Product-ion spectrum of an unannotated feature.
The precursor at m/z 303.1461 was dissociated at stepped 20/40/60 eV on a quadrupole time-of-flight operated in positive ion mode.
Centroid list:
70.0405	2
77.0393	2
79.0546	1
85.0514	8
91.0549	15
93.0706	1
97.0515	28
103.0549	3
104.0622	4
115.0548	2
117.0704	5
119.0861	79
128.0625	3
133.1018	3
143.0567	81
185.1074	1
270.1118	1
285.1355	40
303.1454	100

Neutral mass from [M+H]+: 303.1461 - 1.0073 = 302.1388 Da.
Got 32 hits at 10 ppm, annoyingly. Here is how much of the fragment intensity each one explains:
C12H19FN4O4 -0.7 ppm, 98%
C15H18N4O3 +3.1 ppm, 100%
C10H19ClN8O +5.9 ppm, 69%
C9H19N8O2P +6.5 ppm, 100%
C12H22N4O3S -8.1 ppm, 84%
Parsimony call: C15H18N4O3 (+3.1 ppm, RDBE 9) beats C9H19N8O2P, which covers the fragments equally but needs more heteroatom kinds.
My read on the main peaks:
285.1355 C15H17N4O2+, loss of water (H2O)
143.0567 C4H7N4O2+, loss of C11H12O
119.0861 C9H11+, loss of C6H8N4O3
97.0515 C3H5N4+, loss of C12H14O3
91.0549 C7H7+, loss of C8H12N4O3; benzyl/tropylium
Fragment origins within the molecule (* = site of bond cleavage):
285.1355 *C(=O)Cn1cnc(NC(=O)CCc2ccc(C)cc2C)n1
143.0567 *Nc1ncn(CC(=O)O)n1
119.0861 *Cc1ccc(C)cc1C
97.0515 *Cn1cnc(N*)n1
The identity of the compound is Cc1ccc(CCC(=O)Nc2ncn(CC(=O)O)n2)c(C)c1, formula C15H18N4O3.
